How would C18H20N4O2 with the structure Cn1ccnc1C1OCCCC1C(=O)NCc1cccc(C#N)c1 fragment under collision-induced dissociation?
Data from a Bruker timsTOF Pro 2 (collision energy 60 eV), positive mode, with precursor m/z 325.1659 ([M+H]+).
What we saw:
{"peaks": [[81.046, 14], [95.061, 36], [96.069, 19], [107.062, 96], [109.040, 17], [111.045, 22], [116.050, 40], [119.061, 17], [120.069, 34], [121.077, 100], [122.085, 66], [133.077, 38], [135.093, 13], [147.093, 30], [149.108, 29], [167.119, 30]]}
